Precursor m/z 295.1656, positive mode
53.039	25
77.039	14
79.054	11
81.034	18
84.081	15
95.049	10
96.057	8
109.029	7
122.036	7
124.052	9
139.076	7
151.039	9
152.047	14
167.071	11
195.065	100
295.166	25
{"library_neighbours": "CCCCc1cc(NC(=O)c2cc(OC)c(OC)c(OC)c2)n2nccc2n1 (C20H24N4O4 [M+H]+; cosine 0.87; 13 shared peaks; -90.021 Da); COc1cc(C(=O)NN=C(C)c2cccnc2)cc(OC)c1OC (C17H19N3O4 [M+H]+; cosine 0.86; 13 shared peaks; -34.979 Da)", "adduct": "[M+H]+", "candidate_formulas": "C15H22N2O4 (+1.2 ppm), C12H23FN2O5 (-2.6 ppm), C8H19F5N6 (-2.8 ppm), C10H23ClN6O2 (+4.2 ppm), C13H27O5P (-4.4 ppm); 12 CHNOPSFCl formulas within 5 ppm", "formula": "C15H22N2O4", "fragments": "195.065 C10H11O4+; 152.047 C8H8O3+; 84.081 C5H10N+; 81.034 C5H5O+; 53.039 C4H5+", "diagnostic_ions": "84.081 = tetrahydropyridinium (piperidine type), 77.039 = phenyl", "class": "Benzenoids > Phenol ethers > Anisoles", "name": "troxipide", "smiles": "C1CCNCC1NC(=O)c1cc(OC)c(OC)c(OC)c1", "instrument": "Orbitrap ID-X, MSn scans merged into one pseudo-MS2", "collision_energy": "NCE 20/30/40/60 merged"}
